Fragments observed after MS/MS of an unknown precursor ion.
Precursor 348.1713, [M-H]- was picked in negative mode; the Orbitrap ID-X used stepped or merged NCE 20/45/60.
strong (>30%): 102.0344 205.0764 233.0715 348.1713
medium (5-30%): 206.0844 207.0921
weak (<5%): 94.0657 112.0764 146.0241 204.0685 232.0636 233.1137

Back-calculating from [M-H]-, 348.1713 + 1.0073 yields a neutral mass of 349.1786 Da.
Accurate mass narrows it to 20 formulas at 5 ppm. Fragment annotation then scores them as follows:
C11H21F2N9O2 -0.1 ppm, 91%
C13H27N5O4S +0.6 ppm, 80%
C21H23N3O2 -1.3 ppm, 99%
C12H25FN7O2P -1.6 ppm, 96%
On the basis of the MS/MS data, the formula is C21H23N3O2 (-1.3 ppm; 12 rings and double bonds).
Fragment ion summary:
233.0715 C15H9N2O-, loss of C6H13NO
207.0921 C14H11N2-, loss of C7H11NO2
206.0844 C14H10N2-, loss of C7H12NO2
205.0764 C14H9N2-, loss of C7H13NO2
Proposed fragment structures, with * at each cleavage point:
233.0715 *C(=O)Nc1c(-c2ccccc2)[nH]c2ccccc12
207.0921 *Nc1c(-c2ccccc2)[nH]c2ccccc12
206.0844 *Nc1c(-c2ccccc2)[nH]c2ccccc12
205.0764 *Nc1c(-c2ccccc2)[nH]c2ccccc12
So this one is rac-(2R,5S)-5-hydroxy-2-methyl-N-(2-phenyl-1H-indol-3-yl)piperidine-1-carboxamide, C21H23N3O2, with SMILES CC1CCC(O)CN1C(=O)Nc1c(-c2ccccc2)[nH]c2ccccc12.
